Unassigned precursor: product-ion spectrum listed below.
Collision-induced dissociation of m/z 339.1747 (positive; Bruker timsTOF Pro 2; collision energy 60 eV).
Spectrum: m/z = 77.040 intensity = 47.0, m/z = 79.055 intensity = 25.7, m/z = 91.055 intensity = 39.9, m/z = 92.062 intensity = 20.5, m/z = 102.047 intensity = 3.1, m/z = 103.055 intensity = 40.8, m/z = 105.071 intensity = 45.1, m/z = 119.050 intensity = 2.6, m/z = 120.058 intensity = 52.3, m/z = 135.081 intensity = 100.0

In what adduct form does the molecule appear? [M+H]+. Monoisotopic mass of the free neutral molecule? 338.1664. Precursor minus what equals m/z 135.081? C8H16N2O2S. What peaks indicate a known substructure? 91.055 = benzyl/tropylium, 77.040 = phenyl. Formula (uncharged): C17H26N2O3S. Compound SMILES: COc1cc(CN2CCC(S(=O)(=O)N3CCCC3)C2)ccc1C. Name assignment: 1-[(3-methoxy-4-methylphenyl)methyl]-3-(pyrrolidine-1-sulfonyl)pyrrolidine.
